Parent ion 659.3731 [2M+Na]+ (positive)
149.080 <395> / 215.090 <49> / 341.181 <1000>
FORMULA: C14H22N8O
FRAGMENTS: 341.181 C14H22N8NaO+; 215.090 C9H12N4NaO+; 149.080 C5H10N4Na+
SMILES: O=C(NCCCc1nc[nH]n1)Nc1ncn(C2CCCCC2)n1
NAME: 1-(1-cyclohexyl-1H-1,2,4-triazol-3-yl)-3-[3-(1H-1,2,4-triazol-3-yl)propyl]urea
INSTRUMENT: Bruker timsTOF Pro 2
COLLISION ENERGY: 40 eV
CCS: 263.8
